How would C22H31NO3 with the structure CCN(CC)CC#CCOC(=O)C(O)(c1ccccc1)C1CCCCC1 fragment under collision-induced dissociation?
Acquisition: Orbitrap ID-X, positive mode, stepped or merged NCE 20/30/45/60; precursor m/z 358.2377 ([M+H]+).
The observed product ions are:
47.0127:11[CH3O2+] 54.0337:26[C3H4N+] 58.0650:41[C3H8N+] 68.0492:14[C4H6N+] 69.0333:13[C4H5O+] 72.0805:79[C4H10N+] 79.0540:16[C6H7+] 82.0648:19[C5H8N+] 91.0540:15[C7H7+] 94.0649:13[C6H8N+] 96.0805:16[C6H10N+] 97.0281:26[C5H5O2+] 105.0333:33[C7H5O+] 107.0490:20[C7H7O+] 124.1117:62[C8H14N+] 129.0697:11[C10H9+] 142.1225:52[C8H16NO+] 189.1274:10[C13H17O+] 340.2272:10[C22H30NO2+] 358.2378:100[C22H32NO3+]
